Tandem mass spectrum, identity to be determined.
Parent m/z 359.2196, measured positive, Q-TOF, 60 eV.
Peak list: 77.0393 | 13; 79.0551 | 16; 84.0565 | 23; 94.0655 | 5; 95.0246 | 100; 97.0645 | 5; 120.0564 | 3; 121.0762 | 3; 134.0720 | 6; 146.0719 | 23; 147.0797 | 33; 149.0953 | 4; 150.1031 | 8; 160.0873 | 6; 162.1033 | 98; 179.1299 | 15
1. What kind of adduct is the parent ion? [M+H]+
2. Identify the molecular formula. C18H26N6O2
3. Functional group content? amide, alcohol, pyrazole
4. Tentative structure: c1cc(C(=O)NCC2CC(c3nncn3C)CC2O)n(C2CCCC2)n1
